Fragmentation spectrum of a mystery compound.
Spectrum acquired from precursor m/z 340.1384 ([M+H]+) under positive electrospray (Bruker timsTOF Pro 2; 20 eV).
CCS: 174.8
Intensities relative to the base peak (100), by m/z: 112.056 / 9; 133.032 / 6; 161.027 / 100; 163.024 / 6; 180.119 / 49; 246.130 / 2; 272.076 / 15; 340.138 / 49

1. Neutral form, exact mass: 339.1304
2. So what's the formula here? C17H22FNO3S
3. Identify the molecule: N-cyclopentyl-2-(1,1-dioxo-1lambda6-thiolan-3-yl)-N-(2-fluorophenyl)acetamide
4. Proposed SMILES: O=C(CC1CCS(=O)(=O)C1)N(c1ccccc1F)C1CCCC1
